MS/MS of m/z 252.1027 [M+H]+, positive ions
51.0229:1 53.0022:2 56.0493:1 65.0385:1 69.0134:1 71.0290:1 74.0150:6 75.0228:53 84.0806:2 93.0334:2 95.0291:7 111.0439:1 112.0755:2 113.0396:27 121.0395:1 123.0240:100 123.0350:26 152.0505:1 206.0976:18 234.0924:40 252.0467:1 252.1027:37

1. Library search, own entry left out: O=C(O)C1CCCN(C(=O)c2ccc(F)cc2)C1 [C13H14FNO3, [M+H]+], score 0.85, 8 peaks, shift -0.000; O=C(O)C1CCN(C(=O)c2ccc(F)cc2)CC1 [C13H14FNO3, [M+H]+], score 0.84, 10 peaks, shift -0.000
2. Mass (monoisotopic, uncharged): 251.0958
3. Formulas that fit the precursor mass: C13H14FNO3 (-1.4 ppm), C8H15ClFN5O (+2.0 ppm), C7H15FN5O2P (+2.7 ppm), C8H14F5NO2 (+3.8 ppm); 10 CHNOPSFCl formulas within 5 ppm
4. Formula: C13H14FNO3
5. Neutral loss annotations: H2O (water) to 234.0924, CH2O2 (formic acid (or H2O + CO)) to 206.0976
6. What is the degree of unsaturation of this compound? 7
7. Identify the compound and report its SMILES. O=C(O)C1CCCN(C(=O)c2ccccc2F)C1
8. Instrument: Orbitrap ID-X, MSn scans merged into one pseudo-MS2
9. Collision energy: stepped or merged NCE 15/20/30/40/60
